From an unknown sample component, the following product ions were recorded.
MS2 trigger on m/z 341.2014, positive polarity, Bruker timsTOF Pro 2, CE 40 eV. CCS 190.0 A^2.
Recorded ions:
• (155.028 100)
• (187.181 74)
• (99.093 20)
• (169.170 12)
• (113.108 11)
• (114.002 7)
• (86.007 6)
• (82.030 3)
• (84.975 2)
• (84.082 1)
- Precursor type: [M+H]+
- Molecular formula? C16H28N4O2S
- Inferred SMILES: CNc1snc(C)c1C(=O)N1CCN(CC(O)C(C)(C)C)CC1
